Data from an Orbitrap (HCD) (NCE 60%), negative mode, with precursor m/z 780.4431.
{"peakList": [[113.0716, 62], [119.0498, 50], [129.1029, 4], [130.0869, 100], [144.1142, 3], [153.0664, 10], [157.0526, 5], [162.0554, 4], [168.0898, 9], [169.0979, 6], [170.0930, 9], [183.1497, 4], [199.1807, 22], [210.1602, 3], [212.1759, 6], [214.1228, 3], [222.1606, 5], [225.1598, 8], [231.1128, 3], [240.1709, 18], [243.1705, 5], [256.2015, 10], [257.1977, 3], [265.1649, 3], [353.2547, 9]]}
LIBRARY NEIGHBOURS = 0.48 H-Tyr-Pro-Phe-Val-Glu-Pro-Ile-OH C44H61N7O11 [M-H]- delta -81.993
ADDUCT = [M+Cl]-
FORMULA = C38H63N7O8
RDBE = 11
NAME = Neuromedin N
SMILES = C(=O)(NC(Cc1ccc(O)cc1)C(=O)NC(C(=O)NC(CC(C)C)C(=O)O)C(C)CC)C1CCCN1C(=O)C(NC(=O)C(N)CCCCN)C(C)CC
